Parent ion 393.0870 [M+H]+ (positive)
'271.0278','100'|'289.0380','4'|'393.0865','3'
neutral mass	392.0789
candidate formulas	C19H13ClN6O2 (+2.2 ppm), C12H20F3N2O5PS (+3.7 ppm), C22H17O5P (-4.2 ppm), C16H19ClF2N2O3S (+6.2 ppm), C10H14F2N10OS2 (+9.1 ppm); 201 CHNOPSFCl formulas within 10 ppm
formula	C19H13ClN6O2
fragments	271.0278 C14H8ClN2O2+
smiles	Cc1n[nH]c(NC(=O)c2cc(-c3ccco3)n(-c3cccc(Cl)c3)n2)c1C#N
instrument	Bruker timsTOF Pro 2
collision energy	20 eV
ccs	197.2
